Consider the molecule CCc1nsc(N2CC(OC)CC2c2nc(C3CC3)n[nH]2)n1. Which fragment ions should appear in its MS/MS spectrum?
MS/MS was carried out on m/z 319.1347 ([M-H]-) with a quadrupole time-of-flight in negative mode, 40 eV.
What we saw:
86.007 3
122.071 2
128.029 17
134.072 10
146.072 63
148.088 14
158.072 21
163.075 13
173.083 6
178.099 22
190.097 2
200.094 100
